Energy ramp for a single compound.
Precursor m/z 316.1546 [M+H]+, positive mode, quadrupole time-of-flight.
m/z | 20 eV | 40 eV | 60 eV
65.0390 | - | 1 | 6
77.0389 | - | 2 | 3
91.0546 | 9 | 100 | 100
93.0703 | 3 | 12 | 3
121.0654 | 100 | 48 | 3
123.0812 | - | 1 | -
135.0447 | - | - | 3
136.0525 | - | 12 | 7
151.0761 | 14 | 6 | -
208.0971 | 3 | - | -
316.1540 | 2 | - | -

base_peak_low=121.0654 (C8H9O+); base_peak_high=91.0546 (C7H7+)
- Major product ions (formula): 151.0761 C9H11O2+, 136.0525 C8H8O2+, 121.0654 C8H9O+, 93.0703 C7H9+, 91.0546 C7H7+
- Elemental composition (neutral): C18H21NO4
- Name: 2-(2-methoxy-4-methylphenoxy)-N-[(2-methoxyphenyl)methyl]acetamide
- 2D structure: COc1ccccc1CNC(=O)COc1ccc(C)cc1OC
